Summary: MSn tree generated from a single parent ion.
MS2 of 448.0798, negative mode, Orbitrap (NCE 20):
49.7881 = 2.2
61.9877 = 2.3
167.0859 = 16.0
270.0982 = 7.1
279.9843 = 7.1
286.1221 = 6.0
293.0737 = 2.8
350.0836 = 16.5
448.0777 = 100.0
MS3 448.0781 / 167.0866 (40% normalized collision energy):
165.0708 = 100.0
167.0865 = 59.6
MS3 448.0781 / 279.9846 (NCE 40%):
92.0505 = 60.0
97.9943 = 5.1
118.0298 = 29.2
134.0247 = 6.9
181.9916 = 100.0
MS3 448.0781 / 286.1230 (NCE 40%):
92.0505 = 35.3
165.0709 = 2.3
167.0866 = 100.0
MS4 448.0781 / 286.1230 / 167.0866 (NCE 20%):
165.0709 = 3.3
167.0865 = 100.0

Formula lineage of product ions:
C23H18N3O3S2-, minus C10H7N3O3S2 gives C13H11-
C23H18N3O3S2-, minus C13H12 gives C10H6N3O3S2-
C23H18N3O3S2-, minus C3H2N2O2S2 gives C20H16NO-, minus C7H5NO gives C13H11-
{"adduct": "[M-H]-", "formula": "C23H19N3O3S2", "smiles": "O=C(Nc1ccc(S(=O)(=O)Nc2nccs2)cc1)C(c1ccccc1)c1ccccc1"}
